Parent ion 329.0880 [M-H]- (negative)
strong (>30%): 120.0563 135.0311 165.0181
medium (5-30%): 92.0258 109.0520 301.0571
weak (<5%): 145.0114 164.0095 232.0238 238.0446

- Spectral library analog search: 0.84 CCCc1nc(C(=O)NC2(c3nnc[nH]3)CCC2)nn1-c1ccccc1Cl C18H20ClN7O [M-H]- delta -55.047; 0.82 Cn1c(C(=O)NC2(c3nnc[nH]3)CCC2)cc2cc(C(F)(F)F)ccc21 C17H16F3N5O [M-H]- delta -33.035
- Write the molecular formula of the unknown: C16H15FN4OS
- Rings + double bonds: 11
- Putative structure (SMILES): Cc1c(C(=O)NC2(c3nnc[nH]3)CCC2)sc2cccc(F)c12
- Proper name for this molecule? 4-fluoro-3-methyl-N-[1-(4H-1,2,4-triazol-3-yl)cyclobutyl]-1-benzothiophene-2-carboxamide
- MS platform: Bruker timsTOF Pro 2
- CE: 40 eV
- CCS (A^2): 175.8
